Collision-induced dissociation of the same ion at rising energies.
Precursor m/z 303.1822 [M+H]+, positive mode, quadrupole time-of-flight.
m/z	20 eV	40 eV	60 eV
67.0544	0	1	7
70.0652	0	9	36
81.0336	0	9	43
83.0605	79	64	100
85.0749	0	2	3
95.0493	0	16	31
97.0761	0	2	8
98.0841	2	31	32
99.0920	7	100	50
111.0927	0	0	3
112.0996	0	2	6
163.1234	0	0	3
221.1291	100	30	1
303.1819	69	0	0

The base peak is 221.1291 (C12H17N2O2+) when the collision energy is low and 83.0605 (C4H7N2+) when it is high.
FRAGMENTS: 221.1291 C12H17N2O2+, 99.0920 C5H11N2+, 98.0841 C5H10N2+, 95.0493 C6H7O+, 83.0605 C4H7N2+, 81.0336 C5H5O+, 70.0652 C4H8N+
FORMULA: C16H22N4O2
SMILES: CN1CCN(C(=O)CCc2ccoc2)CC1c1nccn1C
